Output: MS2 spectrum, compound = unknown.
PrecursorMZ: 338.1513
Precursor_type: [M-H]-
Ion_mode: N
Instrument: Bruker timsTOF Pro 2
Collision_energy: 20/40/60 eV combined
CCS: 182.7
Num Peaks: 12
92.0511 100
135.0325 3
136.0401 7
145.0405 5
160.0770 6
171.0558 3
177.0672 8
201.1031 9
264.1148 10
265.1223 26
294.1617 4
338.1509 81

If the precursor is [M-H]-, then M = 338.1513 + 1.0073 = 339.1586 Da.
Only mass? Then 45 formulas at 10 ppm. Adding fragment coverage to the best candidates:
C19H21N3O3 +0.8 ppm, 100%
C12H21N9OS -1.2 ppm, 98%
C14H22ClN7O +3.4 ppm, 98%
C13H22N7O2P +3.9 ppm, 100%
Result: C19H21N3O3 (+0.8 ppm, RDBE 11). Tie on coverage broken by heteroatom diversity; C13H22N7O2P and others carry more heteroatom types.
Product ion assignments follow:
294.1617 C18H20N3O-, loss of carbon dioxide (CO2)
264.1148 C16H14N3O-, loss of C3H6O2
201.1031 C12H13N2O-, loss of C7H7NO2
177.0672 C9H9N2O2-, loss of C10H11NO
160.0770 C10H10NO-, loss of C9H10N2O2
145.0405 C8H5N2O-, loss of C11H15NO2
136.0401 C7H6NO2-, loss of C12H14N2O
135.0325 C7H5NO2-, loss of C12H15N2O
92.0511 C6H6N-, loss of C13H14N2O3
Pretty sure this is C1(=O)C(N(CC)Cc2ncccc2C(=O)O)CCN1c1ccccc1 - formula checks out as C19H21N3O3.
